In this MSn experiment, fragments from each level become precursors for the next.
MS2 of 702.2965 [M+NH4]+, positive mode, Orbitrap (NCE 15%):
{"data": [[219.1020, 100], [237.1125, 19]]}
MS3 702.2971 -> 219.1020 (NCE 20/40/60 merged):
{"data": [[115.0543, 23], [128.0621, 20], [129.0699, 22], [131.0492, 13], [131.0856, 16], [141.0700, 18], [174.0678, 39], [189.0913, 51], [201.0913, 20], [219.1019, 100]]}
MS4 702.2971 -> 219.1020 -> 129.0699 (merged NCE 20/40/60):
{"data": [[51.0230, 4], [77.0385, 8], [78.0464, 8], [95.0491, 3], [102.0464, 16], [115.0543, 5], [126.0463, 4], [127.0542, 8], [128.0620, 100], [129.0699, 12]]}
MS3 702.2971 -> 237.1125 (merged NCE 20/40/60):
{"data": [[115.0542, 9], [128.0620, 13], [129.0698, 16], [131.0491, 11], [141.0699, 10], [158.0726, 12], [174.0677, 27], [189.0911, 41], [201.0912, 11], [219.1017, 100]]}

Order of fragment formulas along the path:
C32H48NO16+ -(C19H33NO13)-> C13H15O3+ -(C3H6O3)-> C10H9+
C32H48NO16+ -(C19H31NO12)-> C13H17O4+
Q: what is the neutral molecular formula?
C32H44O16
Origin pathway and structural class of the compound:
Shikimates and Phenylpropanoids / Lignans
Translate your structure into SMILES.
COc1cc(CC2COC(c3ccc(OC4OC(CO)C(O)C(O)C4O)c(OC)c3)C2CO)ccc1OC1OC(CO)C(O)C(O)C1O
Molecule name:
Clemastanin B
